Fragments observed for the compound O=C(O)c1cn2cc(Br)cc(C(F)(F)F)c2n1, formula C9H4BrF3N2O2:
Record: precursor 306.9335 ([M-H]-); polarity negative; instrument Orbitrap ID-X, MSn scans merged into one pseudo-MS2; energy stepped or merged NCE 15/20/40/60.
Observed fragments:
78.9184(100)
262.9423(50)
87.9999(6)
163.0106(5)
74.0031(5)
306.9322(4)
